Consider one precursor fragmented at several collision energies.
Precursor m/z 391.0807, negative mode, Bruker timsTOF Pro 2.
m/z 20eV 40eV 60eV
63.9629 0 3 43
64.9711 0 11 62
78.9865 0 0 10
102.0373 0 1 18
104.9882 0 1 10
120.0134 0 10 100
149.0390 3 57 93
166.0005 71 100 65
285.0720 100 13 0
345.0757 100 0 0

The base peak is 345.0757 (C14H18FN2O3S2-) when the collision energy is low and 120.0134 (C3H6NO2S-) when it is high.
ADDUCT	[M+HCOO]-
FRAGMENTS	345.0757 C14H18FN2O3S2-, 285.0720 C12H14FN2O3S-, 166.0005 C4H8NO2S2-, 149.0390 C4H9N2O2S-, 120.0134 C3H6NO2S-, 104.9882 C2H3NO2S-, 102.0373 C4H8NS-, 78.9865 CH3O2S-
FORMULA	C14H19FN2O3S2
SMILES	C(CS(=O)(=O)N1CCSCC1)NC(=O)Cc1ccc(F)cc1
